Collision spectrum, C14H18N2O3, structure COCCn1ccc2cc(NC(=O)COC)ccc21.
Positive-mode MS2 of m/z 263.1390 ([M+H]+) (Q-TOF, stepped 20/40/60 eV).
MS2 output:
143.069:276|144.076:232|145.077:574 = C9H9N2+|171.092:296 = C11H11N2+|190.111:181 = C11H14N2O+
199.087:201 = C12H11N2O+|203.118:999 = C12H15N2O+|263.140:330 = C14H19N2O3+
